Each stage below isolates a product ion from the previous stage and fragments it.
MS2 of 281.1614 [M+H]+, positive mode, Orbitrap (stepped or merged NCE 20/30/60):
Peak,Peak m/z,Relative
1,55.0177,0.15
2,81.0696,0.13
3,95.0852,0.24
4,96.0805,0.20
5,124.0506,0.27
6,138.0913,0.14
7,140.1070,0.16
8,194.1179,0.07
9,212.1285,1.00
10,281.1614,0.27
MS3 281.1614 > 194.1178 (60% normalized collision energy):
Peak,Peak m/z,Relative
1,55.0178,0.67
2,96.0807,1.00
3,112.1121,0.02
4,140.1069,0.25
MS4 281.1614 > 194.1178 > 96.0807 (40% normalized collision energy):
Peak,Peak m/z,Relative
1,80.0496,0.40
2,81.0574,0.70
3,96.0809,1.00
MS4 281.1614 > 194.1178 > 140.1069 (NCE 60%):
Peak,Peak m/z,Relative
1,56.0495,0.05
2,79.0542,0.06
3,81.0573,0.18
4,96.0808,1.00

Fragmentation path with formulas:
C13H21N4O3+ -(C2H5N3O)-> C11H16NO2+ -(C5H6O2)-> C6H10N+
C13H21N4O3+ -(C2H5N3O)-> C11H16NO2+ -(C3H2O)-> C8H14NO+
FORMULA: C13H20N4O3
SMILES: O=C(O)CCC1CCCN(C(=O)CCn2cncn2)C1
